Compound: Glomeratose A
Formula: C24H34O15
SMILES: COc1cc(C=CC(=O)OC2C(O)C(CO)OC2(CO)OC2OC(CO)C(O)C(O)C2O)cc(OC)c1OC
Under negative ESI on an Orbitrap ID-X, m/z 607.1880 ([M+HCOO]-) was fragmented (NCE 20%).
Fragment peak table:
<pre>
83.013 / 3
87.008 / 3
89.024 / 3
113.024 / 4
143.034 / 3
161.045 / 5
179.055 / 4
237.076 / 100
279.086 / 2
323.097 / 60
561.182 / 8
</pre>
